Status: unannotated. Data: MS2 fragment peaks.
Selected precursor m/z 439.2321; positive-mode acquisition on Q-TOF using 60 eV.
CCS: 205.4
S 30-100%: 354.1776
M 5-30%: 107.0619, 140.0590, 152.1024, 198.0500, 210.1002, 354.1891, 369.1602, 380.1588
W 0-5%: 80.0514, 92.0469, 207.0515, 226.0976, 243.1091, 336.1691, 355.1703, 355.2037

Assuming [M+Na]+, what neutral mass results? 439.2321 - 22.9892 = 416.2429 Da.
Candidates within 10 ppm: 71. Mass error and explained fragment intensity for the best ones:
C22H32N4O4 +1.3 ppm, 95%
C20H34F2N4OS +1.8 ppm, 93%
C23H33FN4S +4.5 ppm, 89%
Parsimony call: C22H32N4O4 (+1.3 ppm, RDBE 9) beats C20H34F2N4OS, which covers the fragments equally but needs more heteroatom kinds.
Observed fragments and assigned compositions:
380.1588 C19H23N3NaO4+, loss of C3H9N
354.1776 C18H25N3NaO3+, loss of C4H7NO
107.0619 C6H7N2+, loss of C16H25N2NaO4
Assigned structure CC(C)NC(=O)N1CCCC(C(=O)Nc2cccc(OCC(=O)N3CCCC3)c2)C1; molecular formula C22H32N4O4.
